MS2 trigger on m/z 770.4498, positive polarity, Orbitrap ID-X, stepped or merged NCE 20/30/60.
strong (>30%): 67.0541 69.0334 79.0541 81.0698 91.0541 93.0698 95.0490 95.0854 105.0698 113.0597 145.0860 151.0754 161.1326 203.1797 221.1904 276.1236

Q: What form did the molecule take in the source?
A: [M+H]+
Q: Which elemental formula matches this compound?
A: C43H63NO11
Q: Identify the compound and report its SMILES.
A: COC1CC(OC2C(C)=CCC3CC(CC4(CCC(C)C(C5CCCCC5)O4)O3)OC(=O)C3C=C(C)C(=NO)C4OCC(=CC=CC2C)C34O)OC(C)C1O
Q: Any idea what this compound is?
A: selamectin
